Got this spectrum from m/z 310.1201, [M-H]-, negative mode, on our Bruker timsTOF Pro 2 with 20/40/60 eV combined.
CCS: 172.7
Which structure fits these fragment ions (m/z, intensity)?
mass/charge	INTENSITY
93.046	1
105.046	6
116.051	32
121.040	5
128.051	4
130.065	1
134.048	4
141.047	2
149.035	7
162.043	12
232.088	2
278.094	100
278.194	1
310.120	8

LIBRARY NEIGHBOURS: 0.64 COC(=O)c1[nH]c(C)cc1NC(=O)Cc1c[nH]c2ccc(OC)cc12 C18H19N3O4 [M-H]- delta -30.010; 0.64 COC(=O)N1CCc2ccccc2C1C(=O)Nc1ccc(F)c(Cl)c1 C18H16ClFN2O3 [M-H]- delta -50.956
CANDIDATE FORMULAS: C17H17N3O3 (+1.2 ppm), C15H19F2N3S (+1.9 ppm), C15H16F3N3O (+9.1 ppm), C13H13N9O (+9.9 ppm); 37 CHNOPSFCl formulas within 10 ppm
FORMULA: C17H17N3O3
SMILES: c1[nH]c2ccccc2c1CC(=O)Nc1cc(C)[nH]c1C(=O)OC
